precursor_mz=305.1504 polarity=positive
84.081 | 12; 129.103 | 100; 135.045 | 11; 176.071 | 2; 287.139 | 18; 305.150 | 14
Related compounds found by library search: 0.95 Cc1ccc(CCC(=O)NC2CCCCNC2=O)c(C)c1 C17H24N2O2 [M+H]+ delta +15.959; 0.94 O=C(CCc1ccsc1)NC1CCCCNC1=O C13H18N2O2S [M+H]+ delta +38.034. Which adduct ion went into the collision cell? [M+H]+. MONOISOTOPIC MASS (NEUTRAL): 304.1423. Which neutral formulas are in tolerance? C13H21FN2O5 (-1.1 ppm), C16H20N2O4 (+2.7 ppm), C16H21ClN4 (-7.7 ppm), C11H18F2N6O2 (-9.2 ppm); 29 CHNOPSFCl formulas within 10 ppm. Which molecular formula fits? C16H20N2O4. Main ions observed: 287.139 C16H19N2O3+; 129.103 C6H13N2O+; 84.081 C5H10N+. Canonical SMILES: O=C(CCc1ccc2c(c1)OCO2)NC1CCCCNC1=O. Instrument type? Bruker timsTOF Pro 2. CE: 20 eV. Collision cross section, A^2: 166.5.
